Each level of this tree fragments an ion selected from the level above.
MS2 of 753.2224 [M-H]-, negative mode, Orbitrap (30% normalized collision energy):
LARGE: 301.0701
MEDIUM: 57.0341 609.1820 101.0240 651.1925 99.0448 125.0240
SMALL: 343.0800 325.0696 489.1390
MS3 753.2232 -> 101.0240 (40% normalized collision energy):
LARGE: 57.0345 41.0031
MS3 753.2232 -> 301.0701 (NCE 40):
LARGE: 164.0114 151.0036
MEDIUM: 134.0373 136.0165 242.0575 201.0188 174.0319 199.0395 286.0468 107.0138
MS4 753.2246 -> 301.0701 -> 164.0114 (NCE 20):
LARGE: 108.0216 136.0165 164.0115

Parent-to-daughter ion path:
C34H41O19- -(C30H36O16)-> C4H5O3-
C34H41O19- -(C18H28O13)-> C16H13O6- -(C8H9O2)-> C8H4O4-
Q: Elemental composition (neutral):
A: C34H42O19
Q: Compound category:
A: Flavonoid glycosides
Q: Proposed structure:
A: COc1cc(C2CC(=O)c3c(O)cc(OC4OC(COC(=O)CC(C)(O)CC(=O)O)C(O)C(O)C4OC4OC(C)C(O)C(O)C4O)cc3O2)ccc1O
